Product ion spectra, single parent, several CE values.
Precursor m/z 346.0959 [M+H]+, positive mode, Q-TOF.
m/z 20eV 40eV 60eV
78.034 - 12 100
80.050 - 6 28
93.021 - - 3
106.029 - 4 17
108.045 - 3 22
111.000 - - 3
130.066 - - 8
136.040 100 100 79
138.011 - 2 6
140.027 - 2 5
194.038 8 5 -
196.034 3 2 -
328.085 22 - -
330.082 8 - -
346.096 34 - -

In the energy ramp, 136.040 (C7H6NO2+) starts as the base peak and 78.034 (C5H4N+) ends as it.
Fragment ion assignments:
328.085 C17H15ClN3O2+; 136.040 C7H6NO2+; 108.045 C6H6NO+; 106.029 C6H4NO+; 80.050 C5H6N+; 78.034 C5H4N+
Elemental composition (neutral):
C17H16ClN3O3
What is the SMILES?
C1(=O)C(NC(=O)c2cccnc2OC)CCN1c1ccccc1Cl
